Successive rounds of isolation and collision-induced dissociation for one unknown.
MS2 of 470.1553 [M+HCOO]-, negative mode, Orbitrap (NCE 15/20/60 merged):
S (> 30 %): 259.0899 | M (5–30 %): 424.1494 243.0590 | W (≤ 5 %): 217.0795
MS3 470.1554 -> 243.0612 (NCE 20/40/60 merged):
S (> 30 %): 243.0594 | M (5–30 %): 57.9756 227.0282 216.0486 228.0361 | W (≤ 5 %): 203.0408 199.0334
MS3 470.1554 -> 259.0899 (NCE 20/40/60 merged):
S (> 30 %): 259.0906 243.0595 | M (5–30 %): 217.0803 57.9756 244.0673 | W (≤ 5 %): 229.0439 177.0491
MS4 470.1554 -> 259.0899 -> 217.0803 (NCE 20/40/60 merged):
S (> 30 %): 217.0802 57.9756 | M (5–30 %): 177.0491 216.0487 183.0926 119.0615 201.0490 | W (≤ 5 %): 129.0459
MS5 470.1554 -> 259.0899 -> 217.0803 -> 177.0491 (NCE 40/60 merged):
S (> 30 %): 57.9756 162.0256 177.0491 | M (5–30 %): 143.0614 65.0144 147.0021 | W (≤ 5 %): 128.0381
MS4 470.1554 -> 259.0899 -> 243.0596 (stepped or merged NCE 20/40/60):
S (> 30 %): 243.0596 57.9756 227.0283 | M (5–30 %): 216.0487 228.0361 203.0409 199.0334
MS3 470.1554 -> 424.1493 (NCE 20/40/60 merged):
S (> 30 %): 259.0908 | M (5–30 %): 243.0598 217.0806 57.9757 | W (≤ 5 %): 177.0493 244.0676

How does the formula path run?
C24H25FN3O4S- -(CH2O2)-> C23H23FN3O2S-
{"formula": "C23H24FN3O2S", "smiles": "CCc1c(C#N)c(SCCC(=O)Nc2ccc(F)cc2)nc2c1C(=O)CC(C)(C)C2"}
